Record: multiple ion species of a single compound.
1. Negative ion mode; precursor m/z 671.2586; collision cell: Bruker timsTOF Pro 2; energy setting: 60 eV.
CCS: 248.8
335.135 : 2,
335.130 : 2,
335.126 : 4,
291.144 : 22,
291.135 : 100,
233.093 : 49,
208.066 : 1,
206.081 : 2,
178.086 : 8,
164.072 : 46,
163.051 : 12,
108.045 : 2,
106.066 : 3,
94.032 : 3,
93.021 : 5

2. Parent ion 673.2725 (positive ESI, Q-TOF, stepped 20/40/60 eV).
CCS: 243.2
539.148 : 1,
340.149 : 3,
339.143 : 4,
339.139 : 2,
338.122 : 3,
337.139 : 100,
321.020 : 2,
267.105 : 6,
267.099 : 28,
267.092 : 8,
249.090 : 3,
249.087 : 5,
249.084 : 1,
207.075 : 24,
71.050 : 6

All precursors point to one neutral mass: 336.1329 from 671.2586 as [2M-H]-; 336.1326 from 673.2725 as [2M+H]+.
1. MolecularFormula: C16H20N2O6
2. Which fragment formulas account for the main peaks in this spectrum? from the [2M+H]+ precursor, 337.139 C16H21N2O6+, 267.099 C12H15N2O5+, 249.087 C12H13N2O4+, 207.075 C10H11N2O3+, 71.050 C4H7O+
3. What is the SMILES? O=C(O)CC1COCCN1C(=O)c1ccnc(OC2CCOC2)c1
